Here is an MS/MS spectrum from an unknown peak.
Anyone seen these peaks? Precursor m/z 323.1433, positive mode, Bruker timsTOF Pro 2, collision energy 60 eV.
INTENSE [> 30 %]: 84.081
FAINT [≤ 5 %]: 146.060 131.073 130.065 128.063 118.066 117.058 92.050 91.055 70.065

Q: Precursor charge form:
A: [M+H]+
Q: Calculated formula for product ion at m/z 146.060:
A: C9H8NO+
Q: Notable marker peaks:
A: 84.081 = tetrahydropyridinium (piperidine type)
Q: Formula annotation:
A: C16H22N2O3S
Q: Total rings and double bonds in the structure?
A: 7
Q: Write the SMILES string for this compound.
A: O=C(Nc1cccc(S(=O)(=O)N2CCCCC2)c1)C1CCC1
Q: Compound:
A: N-[3-(piperidine-1-sulfonyl)phenyl]cyclobutanecarboxamide
